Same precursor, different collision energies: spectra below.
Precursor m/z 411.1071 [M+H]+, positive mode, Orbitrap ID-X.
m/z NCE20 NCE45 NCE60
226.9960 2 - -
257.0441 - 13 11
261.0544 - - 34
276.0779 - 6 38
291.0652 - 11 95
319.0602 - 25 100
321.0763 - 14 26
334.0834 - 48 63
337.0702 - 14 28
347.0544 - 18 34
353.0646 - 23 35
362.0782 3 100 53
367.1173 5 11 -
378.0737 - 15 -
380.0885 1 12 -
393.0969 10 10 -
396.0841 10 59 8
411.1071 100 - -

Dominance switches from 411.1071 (C22H19O8+) to 319.0602 (C19H11O5+) across the collision energy range.
FRAGMENTS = 396.0841 C21H16O8+, 393.0969 C22H17O7+, 380.0885 C21H16O7+, 378.0737 C21H14O7+, 367.1173 C21H19O6+, 362.0782 C21H14O6+, 353.0646 C19H13O7+, 347.0544 C20H11O6+
FORMULA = C22H18O8
CLASS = Lignans, neolignans and related compounds > Arylnaphthalene lignans
NP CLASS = Shikimates and Phenylpropanoids / Lignans / Arylnaphthalene and aryltetralin lignans
SMILES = COc1cc(-c2c3c(c(O)c4cc5c(cc24)OCO5)COC3=O)cc(OC)c1OC
NAME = Dehydropodophyllotoxin
REPORTED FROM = Hernandia ovigera, Hernandia guianensis, Condea verticillata and others
